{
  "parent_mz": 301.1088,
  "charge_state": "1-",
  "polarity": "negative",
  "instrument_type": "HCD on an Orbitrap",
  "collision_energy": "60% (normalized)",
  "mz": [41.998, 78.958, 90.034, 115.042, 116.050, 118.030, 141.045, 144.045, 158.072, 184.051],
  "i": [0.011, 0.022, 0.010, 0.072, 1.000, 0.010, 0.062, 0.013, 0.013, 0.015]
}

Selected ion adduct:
[M-H]-
Give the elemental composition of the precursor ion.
C18H13N4O-
Any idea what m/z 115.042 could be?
C8H5N-
What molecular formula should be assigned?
C18H14N4O
Predicted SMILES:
O=C(Nc1cn[nH]c1-c1ccccc1)c1ccc2[nH]ccc2c1
